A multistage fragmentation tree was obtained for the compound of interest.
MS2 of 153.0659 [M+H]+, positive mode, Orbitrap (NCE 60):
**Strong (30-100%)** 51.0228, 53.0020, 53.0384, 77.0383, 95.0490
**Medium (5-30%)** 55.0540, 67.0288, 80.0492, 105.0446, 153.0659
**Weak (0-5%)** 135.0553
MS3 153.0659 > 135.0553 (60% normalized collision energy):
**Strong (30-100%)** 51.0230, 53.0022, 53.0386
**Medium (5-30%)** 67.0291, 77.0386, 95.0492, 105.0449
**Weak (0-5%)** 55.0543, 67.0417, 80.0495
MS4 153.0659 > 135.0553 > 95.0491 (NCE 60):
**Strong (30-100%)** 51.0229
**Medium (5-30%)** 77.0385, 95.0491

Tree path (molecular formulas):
C7H9N2O2+ -(H2O)-> C7H7N2O+ -(CN2)-> C6H7O+
FORMULA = C7H8N2O2
SMILES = O=C(O)c1cc(C2CC2)[nH]n1
